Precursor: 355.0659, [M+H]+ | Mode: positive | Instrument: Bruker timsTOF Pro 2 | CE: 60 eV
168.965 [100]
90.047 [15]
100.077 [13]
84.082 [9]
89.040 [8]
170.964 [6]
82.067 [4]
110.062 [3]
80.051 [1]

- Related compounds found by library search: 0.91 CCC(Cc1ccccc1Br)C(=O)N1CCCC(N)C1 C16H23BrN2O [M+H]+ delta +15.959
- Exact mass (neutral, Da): 354.0579
- What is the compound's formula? C15H19BrN2O3
- Assign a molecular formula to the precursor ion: C15H20BrN2O3+
- Connectivity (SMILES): CC(=O)N1CCCC(O)(C(=O)NCc2ccccc2Br)C1
- Which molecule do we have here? 1-acetyl-N-[(2-bromophenyl)methyl]-3-hydroxypiperidine-3-carboxamide
